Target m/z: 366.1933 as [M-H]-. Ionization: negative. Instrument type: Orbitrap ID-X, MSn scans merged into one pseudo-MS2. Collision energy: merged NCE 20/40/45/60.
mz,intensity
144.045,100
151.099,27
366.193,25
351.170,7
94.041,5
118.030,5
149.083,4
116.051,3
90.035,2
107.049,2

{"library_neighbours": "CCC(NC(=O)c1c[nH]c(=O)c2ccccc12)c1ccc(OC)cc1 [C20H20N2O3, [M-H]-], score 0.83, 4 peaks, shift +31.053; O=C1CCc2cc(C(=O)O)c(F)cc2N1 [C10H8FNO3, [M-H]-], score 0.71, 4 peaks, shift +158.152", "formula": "C20H25N5O2", "fragments": "351.170 C19H21N5O2-, 151.099 C7H11N4-, 144.045 C9H6NO-", "smiles": "CCn1cnnc1C1CCN(C(=O)Cc2c[nH]c3ccc(OC)cc23)CC1"}
